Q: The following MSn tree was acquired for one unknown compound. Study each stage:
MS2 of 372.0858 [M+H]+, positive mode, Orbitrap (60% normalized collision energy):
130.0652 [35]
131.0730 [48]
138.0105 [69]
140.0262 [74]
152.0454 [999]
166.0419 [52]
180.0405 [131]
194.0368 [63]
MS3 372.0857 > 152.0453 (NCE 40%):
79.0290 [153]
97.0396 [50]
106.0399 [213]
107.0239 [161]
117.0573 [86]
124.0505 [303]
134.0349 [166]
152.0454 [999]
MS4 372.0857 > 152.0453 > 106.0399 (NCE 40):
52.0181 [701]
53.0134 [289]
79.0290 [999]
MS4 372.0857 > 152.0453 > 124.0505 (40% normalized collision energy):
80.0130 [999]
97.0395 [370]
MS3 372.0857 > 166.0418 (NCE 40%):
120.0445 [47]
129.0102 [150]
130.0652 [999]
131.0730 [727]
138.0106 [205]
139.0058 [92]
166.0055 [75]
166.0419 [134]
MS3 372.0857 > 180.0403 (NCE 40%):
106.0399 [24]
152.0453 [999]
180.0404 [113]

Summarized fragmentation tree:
C17H15ClN5O3+ -(C8H6N4O3)-> C9H9ClN+
Q: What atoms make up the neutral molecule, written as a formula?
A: C17H14ClN5O3
Q: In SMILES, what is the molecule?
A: O=C(NC1CCN(c2cccc(Cl)c2)C1=O)c1ccc2[nH]c(=O)[nH]c2n1
